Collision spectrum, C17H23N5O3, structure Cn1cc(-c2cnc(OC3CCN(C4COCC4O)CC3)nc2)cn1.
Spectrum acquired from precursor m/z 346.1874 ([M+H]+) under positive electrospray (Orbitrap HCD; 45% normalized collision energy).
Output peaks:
LARGE (30-100%):
170.1175 [C9H16NO2+] 126.0912 [C7H12NO+] 116.0706 [C5H10NO2+]
MEDIUM (5-30%):
177.0770 [C8H9N4O+] 83.0729 [C5H9N+] 84.0808 [C5H10N+] 111.1042 [C7H13N+] 96.0808 [C6H10N+] 55.0543 [C4H7+] 98.0964 [C6H12N+] 70.0652 [C4H8N+] 69.0335 [C4H5O+]
